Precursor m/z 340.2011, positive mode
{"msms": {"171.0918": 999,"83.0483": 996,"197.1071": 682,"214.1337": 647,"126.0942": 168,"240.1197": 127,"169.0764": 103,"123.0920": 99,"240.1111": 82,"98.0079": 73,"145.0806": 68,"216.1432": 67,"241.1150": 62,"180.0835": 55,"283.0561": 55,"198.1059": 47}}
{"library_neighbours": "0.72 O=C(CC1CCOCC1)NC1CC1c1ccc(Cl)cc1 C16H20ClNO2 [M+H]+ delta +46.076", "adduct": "[M+H]+", "formula": "C20H25N3O2", "name": "2-[4-(2,5-dimethyloxolane-3-carbonyl)piperazin-1-yl]quinoline", "smiles": "CC1CC(C(=O)N2CCN(c3ccc4ccccc4n3)CC2)C(C)O1", "instrument": "Bruker timsTOF Pro 2", "collision_energy": "40 eV", "ccs": "182.7"}
